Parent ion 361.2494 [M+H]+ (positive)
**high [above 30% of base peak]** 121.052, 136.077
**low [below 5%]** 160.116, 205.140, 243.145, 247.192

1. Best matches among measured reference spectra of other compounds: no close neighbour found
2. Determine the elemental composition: C21H32N2O3
3. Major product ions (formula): 136.077 C8H10NO+; 121.052 C7H7NO+
4. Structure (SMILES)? Cc1cccc(CC(=O)N2CC(C)C(C)(CNC(=O)OC(C)(C)C)C2)c1
5. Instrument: Bruker timsTOF Pro 2
6. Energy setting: 60 eV
7. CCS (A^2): 282.9
